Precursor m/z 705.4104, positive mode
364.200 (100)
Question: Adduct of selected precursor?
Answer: [2M+Na]+
Question: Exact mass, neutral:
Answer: 341.2103
Question: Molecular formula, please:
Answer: C20H27N3O2
Question: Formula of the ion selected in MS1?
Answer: C40H54N6NaO4+
Question: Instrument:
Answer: Bruker timsTOF Pro 2
Question: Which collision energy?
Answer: 40 eV
Question: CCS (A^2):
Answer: 256.8
